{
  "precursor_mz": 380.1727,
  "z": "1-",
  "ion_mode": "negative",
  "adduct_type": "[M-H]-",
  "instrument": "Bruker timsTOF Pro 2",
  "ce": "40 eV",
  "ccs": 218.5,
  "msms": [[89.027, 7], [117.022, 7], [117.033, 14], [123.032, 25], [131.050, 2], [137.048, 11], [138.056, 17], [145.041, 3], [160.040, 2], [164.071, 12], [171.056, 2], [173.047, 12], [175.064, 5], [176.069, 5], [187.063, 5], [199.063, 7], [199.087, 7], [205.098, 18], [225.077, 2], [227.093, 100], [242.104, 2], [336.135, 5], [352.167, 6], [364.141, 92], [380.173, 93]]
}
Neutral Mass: 381.1801
Formula: C20H23N5O3
Rdbe: 12
Smiles: C1CN(C(=O)c2ccc3[nH]nnc3c2)CCC1Nc1cc(OC)cc(OC)c1
